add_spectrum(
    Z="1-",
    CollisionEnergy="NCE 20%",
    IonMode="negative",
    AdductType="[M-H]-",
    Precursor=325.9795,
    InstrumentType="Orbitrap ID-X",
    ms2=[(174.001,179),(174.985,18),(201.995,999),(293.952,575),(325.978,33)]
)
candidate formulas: C15H6ClN3O2S (-0.5 ppm), C12H9NO6S2 (-1.1 ppm), C12H10Cl2F3NS (+1.4 ppm), C11H4F6NO2P (-4.9 ppm); 41 CHNOPSFCl formulas within 5 ppm
formula: C12H9NO6S2
smiles: COC(=O)C1=C(O)c2sc(-c3ccco3)cc2S(=O)(=O)N1
